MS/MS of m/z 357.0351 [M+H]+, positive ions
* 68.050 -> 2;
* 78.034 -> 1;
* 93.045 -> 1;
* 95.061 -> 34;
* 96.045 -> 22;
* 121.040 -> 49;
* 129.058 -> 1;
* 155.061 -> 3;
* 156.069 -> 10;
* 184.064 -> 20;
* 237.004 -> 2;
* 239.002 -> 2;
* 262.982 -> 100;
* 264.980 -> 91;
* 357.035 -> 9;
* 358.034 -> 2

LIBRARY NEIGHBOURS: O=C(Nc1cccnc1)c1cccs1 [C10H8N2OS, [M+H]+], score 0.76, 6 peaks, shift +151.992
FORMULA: C16H13BrN4O
SMILES: c1ccncc1NC(=O)c1cnn(-c2ccc(Br)cc2)c1C
NAME: 1-(4-bromophenyl)-5-methyl-N-(pyridin-3-yl)-1H-pyrazole-4-carboxamide
INSTRUMENT: Bruker timsTOF Pro 2
COLLISION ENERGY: 40 eV
CCS: 185.3
